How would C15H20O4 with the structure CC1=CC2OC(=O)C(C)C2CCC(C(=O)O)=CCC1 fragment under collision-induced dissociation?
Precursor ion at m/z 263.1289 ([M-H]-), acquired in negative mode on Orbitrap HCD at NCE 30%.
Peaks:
**High [30-100%]** 219.138 [C14H19O2-] 73.029 [C3H5O2-]
**Mid [5-30%]** 263.128 [C15H19O4-]
**Low [0-5%]** 245.117 [C15H17O3-] 201.128 [C14H17O-] 139.077
